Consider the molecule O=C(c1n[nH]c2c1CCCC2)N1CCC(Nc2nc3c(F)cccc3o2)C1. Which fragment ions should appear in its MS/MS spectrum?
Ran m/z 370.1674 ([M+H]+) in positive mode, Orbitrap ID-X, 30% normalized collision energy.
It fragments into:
pk 149.0708 13 = C8H9N2O+ | pk 167.0813 100 | pk 176.0706 10 | pk 204.0654 11 | pk 205.0771 10 = C11H10FN2O+ | pk 218.1287 12 = C12H16N3O+
pk 222.1035 97 = C11H13FN3O+ | pk 370.1662 14 = C19H21FN5O2+
